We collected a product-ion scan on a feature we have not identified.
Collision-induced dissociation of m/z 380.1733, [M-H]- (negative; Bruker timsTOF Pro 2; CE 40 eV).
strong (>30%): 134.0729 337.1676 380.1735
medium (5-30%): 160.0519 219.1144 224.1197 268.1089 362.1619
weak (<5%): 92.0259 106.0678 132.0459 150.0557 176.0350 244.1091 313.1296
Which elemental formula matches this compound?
C20H23N5O3
Q: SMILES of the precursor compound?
Cc1ccc(NC(=O)c2cnc(C3CC3)nc2N)cc1C(=O)N1CCOCC1
